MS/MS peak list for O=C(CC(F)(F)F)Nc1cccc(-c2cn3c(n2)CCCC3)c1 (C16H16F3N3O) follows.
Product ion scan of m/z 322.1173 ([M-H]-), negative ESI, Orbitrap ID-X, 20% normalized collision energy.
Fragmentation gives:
322.117 [100] "C16H15F3N3O-"
212.119 [32] "C13H14N3-"
238.099 [26] "C14H12N3O-"
258.105 [22] "C14H13FN3O-"
236.083 [8]
302.111 [4] "C16H14F2N3O-"
